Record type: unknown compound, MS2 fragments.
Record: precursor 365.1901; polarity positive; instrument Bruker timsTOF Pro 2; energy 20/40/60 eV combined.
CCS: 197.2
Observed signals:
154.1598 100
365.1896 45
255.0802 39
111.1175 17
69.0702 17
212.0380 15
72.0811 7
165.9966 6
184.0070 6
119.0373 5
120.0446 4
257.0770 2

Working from [M+H]+: M = 365.1901 - 1.0073 = 364.1828 Da.
At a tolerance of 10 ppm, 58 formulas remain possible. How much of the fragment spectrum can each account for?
C12H28N8OS2 +0.2 ppm, 96%
C19H28N2O3S +2.1 ppm, 99%
C14H29ClN6OS +4.4 ppm, 98%
C16H26F2N2O5 +5.1 ppm, 95%
Candidate C19H28N2O3S preferred (+2.1 ppm, RDBE 7); candidates such as C14H29ClN6OS achieve the same coverage only with more heteroatom kinds.
Fragments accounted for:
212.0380 C9H10NO3S+, loss of C10H19N
184.0070 C7H6NO3S+, loss of C12H23N
165.9966 C7H4NO2S+, loss of C12H25NO
154.1598 C10H20N+, loss of C9H9NO3S
111.1175 C8H15+, loss of C11H14N2O3S
72.0811 C4H10N+, loss of C15H19NO3S
69.0702 C5H9+, loss of C14H20N2O3S
Bond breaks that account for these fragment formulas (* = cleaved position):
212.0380 *c1nc2cc(S(=O)(=O)CC)ccc2o1
184.0070 *c1nc2cc(S(*)(=O)=O)ccc2o1
154.1598 *CN(C)C(C)C1CCCCC1
111.1175 *C(C)C1CCCCC1
Final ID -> CCS(=O)(=O)c1ccc2oc(CN(C)C(C)C3CCCCC3)nc2c1 | C19H28N2O3S
Remember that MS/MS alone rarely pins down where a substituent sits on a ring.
